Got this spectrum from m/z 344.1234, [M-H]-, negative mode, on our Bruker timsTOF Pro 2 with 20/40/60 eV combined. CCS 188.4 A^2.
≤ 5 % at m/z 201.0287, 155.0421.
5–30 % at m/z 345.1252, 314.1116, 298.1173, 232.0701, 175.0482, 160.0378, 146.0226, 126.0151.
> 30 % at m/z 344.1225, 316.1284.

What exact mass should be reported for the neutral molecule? 345.1300. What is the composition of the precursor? C15H17F3N3O3-. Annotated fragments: 316.1284 C14H17F3N3O2-; 314.1116 C14H15F3N3O2-; 298.1173 C14H15F3N3O-; 232.0701 C9H9F3N3O-; 160.0378 C7H5F3N-. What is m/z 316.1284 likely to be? C14H17F3N3O2-. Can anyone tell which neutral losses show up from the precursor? CO (carbon monoxide) to 316.1284, CH2O (formaldehyde) to 314.1116. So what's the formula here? C15H18F3N3O3. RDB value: 7. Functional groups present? amide; lactam; alcohol; pyridine; trifluoromethyl. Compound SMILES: O=C(CN1CCCCC(O)C1=O)NCc1cccc(C(F)(F)F)n1. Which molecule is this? 2-(3-hydroxy-2-oxoazepan-1-yl)-N-{[6-(trifluoromethyl)pyridin-2-yl]methyl}acetamide.
